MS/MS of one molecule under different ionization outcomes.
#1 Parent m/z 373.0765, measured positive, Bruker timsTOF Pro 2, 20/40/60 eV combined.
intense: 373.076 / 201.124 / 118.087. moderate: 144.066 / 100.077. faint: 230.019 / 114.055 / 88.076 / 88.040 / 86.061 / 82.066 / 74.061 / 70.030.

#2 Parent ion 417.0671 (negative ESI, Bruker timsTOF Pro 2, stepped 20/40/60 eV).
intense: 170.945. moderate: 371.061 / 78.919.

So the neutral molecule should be 372.0692 from 373.0765 as [M+H]+; 372.0689 from 417.0671 as [M+HCOO]-.
Formula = C15H21BrN2O4
Fragments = from the [M+HCOO]- precursor, 371.061 C15H20BrN2O4-, 170.945 C6H4BrO-, 78.919 Br-
Smiles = CC(CNC(=O)N1CCOC(CO)C1)Oc1ccccc1Br
